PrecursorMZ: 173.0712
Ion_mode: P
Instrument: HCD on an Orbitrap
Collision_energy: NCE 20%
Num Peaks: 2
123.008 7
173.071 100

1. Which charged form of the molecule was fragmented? [M+H-H2O]+
2. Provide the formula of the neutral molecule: C10H10N2O2
3. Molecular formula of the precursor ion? C10H9N2O+
